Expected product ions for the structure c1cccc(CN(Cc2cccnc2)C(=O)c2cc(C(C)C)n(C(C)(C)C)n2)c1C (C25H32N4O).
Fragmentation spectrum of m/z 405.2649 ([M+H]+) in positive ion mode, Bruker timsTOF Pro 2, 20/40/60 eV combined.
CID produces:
above 30% of base peak: 105.070	405.265 | 5-30%: 77.039	79.054	94.065	137.072	349.202 | below 5%: 103.055	245.140
Collision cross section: 207.2
